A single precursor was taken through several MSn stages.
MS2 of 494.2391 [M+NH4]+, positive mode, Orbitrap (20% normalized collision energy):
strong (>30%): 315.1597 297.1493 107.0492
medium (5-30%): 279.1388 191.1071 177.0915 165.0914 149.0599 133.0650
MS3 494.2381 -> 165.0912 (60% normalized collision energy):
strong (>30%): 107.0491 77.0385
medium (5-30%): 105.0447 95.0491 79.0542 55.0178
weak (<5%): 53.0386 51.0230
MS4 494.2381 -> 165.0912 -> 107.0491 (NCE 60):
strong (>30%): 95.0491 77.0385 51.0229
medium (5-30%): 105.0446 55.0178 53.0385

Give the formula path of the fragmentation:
C25H36NO9+ -(C15H23NO7)-> C10H13O2+ -(C3H6O)-> C7H7O+
FORMULA	C25H32O9
NP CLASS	Shikimates and Phenylpropanoids; Diarylheptanoids; Linear diarylheptanoids
NAME	1,7-bis(4-hydroxyphenyl)-5-[(2R,3R,4S,5S,6R)-3,4,5-trihydroxy-6-(hydroxymethyl)oxan-2-yl]oxyheptan-3-one
SMILES	O=C(CCc1ccc(O)cc1)CC(CCc1ccc(O)cc1)OC1OC(CO)C(O)C(O)C1O
